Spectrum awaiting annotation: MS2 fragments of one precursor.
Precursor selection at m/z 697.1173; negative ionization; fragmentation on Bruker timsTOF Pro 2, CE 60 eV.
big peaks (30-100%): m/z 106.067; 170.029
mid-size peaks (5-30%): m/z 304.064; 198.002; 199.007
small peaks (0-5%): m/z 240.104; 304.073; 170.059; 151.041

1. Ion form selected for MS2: [2M-H]-
2. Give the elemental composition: C16H15NO6S
3. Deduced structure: Cc1ccc(NS(=O)(=O)c2cc3c(c(C(=O)O)c2)OCCO3)cc1
